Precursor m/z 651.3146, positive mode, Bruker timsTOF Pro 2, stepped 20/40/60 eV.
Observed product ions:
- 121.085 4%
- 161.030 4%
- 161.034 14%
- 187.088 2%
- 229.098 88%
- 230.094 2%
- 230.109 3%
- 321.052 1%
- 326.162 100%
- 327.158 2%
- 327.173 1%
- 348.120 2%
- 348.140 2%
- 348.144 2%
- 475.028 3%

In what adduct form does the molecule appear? [2M+H]+. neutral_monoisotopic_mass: 325.1539. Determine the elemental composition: C17H19N5O2. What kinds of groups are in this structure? amide, benzene ring, imidazole, pyrazole. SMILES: O=C(NCc1cc[nH]n1)c1ccc2c(c1)[nH]c(=O)n2C1CCCC1.
